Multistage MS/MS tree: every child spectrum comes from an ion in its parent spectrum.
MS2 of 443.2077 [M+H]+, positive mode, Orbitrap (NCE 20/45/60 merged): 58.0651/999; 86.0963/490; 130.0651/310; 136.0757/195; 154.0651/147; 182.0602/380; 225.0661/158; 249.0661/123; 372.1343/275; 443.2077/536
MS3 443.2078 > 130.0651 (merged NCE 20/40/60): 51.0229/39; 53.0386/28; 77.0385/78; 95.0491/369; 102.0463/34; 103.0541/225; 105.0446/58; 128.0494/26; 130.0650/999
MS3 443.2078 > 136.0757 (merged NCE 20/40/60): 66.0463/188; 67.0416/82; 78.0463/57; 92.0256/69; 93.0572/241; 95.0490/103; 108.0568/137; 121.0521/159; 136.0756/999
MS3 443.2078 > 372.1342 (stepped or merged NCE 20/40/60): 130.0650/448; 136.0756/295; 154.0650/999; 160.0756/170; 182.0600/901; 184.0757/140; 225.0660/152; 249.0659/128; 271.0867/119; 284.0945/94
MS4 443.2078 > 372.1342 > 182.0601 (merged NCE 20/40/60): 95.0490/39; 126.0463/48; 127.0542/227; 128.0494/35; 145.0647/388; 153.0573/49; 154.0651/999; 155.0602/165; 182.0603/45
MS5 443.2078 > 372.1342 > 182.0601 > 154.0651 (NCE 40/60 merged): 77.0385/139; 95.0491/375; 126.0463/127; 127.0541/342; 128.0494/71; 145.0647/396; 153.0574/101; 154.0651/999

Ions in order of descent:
C26H27N4O3+ -(C17H19N3O3)-> C9H8N+
C26H27N4O3+ -(C4H9N)-> C22H18N3O3+
- What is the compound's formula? C26H26N4O3
- Any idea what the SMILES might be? CN(C)CCCn1cc(C2=C(c3c[nH]c4ccccc34)C(=O)NC2=O)c2cc(OC)ccc21
